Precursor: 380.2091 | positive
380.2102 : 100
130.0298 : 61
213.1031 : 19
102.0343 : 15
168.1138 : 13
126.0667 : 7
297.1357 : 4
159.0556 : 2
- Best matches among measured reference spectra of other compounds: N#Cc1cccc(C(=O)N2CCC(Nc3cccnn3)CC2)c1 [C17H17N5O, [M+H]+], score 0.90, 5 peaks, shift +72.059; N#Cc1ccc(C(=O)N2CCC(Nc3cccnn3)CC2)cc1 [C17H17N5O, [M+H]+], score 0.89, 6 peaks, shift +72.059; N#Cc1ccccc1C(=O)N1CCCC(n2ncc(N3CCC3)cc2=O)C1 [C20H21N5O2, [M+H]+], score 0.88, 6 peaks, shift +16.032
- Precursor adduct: [M+H]+
- Formula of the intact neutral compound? C21H25N5O2
- Write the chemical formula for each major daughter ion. 213.1031 C13H13N2O+, 168.1138 C8H14N3O+, 130.0298 C8H4NO+, 126.0667 C5H8N3O+, 102.0343 C7H4N+
- Resolved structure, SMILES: CC(C)N(C)c1cnn(C2CCCN(C(=O)c3ccc(C#N)cc3)C2)c(=O)c1
- MS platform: Bruker timsTOF Pro 2
- CE: stepped 20/40/60 eV
- Collision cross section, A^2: 199.3
